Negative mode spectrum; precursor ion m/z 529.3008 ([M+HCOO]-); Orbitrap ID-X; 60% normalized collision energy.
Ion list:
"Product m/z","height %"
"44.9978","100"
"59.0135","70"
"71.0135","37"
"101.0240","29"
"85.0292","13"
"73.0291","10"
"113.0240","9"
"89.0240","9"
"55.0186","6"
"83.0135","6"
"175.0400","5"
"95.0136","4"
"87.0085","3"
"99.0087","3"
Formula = C26H44O8
Class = Prenol lipids / Terpene glycosides
Groups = alcohol; glycoside
Smiles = C=C1C(OC2OC(CO)C(O)C(O)C2O)CC2C(C)(C)C(O)CCC2(C)C1CCC(C)=CCO
Reported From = Acanthospermum hispidum
